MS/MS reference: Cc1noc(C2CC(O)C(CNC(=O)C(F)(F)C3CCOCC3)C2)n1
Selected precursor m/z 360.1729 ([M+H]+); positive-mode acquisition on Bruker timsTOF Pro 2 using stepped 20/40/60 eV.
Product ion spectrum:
strong (>30%): 79.055 107.050 163.087 342.163
medium (5-30%): 77.039 360.174
weak (<5%): 99.061 123.045 142.066 151.088 162.073 302.150 324.153
CCS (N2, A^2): 176.6
